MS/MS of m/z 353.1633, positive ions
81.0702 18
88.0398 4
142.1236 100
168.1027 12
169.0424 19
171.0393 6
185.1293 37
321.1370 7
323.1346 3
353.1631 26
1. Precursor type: [M+H]+
2. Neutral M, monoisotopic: 352.1554
3. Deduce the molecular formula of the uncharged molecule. C18H25ClN2O3
4. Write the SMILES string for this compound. COCC(NC(=O)N1CCOCC2(CCC2)C1)c1ccc(Cl)cc1
5. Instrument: Bruker timsTOF Pro 2
6. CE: 20 eV
7. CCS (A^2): 184.8
